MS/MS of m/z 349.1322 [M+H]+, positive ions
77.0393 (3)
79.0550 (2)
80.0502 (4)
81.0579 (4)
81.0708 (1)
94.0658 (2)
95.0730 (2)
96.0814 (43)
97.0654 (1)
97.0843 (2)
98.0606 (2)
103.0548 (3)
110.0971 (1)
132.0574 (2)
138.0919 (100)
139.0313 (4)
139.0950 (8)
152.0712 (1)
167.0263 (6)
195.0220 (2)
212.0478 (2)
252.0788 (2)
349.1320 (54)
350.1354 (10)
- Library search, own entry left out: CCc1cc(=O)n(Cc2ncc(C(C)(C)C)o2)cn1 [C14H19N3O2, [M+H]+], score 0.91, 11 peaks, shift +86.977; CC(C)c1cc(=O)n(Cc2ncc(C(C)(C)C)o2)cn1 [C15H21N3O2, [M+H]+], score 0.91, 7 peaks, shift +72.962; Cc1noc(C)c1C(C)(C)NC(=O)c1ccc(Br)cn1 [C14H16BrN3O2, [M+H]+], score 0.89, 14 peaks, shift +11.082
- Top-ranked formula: C18H21ClN2O3
- formula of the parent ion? C18H22ClN2O3+
- Class-specific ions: 77.0393 = phenyl
- Top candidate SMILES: Cc1noc(C)c1C(C)(C)NC(=O)C1COc2ccc(Cl)cc2C1
- Instrument: Bruker timsTOF Pro 2
- Collision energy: 20/40/60 eV combined
- Collision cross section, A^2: 178.3
